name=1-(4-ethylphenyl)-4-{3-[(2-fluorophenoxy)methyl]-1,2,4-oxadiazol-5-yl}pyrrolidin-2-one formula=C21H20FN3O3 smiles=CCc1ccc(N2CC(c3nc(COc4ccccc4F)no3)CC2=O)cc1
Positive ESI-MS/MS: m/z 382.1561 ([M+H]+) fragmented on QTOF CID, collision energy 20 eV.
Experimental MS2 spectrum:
382.157/1.00 = C21H21FN3O3+ | 188.108/0.32 | 134.097/0.28 = C9H12N+ | 214.087/0.26 | 167.062/0.12 = C8H8FN2O+ | 215.119/0.10 | 175.051/0.10 | 221.073/0.08 = C11H10FN2O2+ | 270.125/0.07 | 249.068/0.06 = C12H10FN2O3+ | 186.092/0.06 = C12H12NO+ | 216.106/0.05 | 271.131/0.04 | 125.040/0.04 = C7H6FO+ | 148.040/0.03 | 201.067/0.03
CCS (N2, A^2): 189.3
